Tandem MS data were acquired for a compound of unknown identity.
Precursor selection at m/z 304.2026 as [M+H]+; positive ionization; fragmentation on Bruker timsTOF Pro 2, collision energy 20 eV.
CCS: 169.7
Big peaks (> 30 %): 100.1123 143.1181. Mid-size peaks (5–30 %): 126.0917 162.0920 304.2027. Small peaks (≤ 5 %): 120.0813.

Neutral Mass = 303.1947
Precursor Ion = C17H26N3O2+
Formula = C17H25N3O2
Smiles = CC(=O)Nc1cccc(C(C)NC(=O)N2CCCCCC2)c1
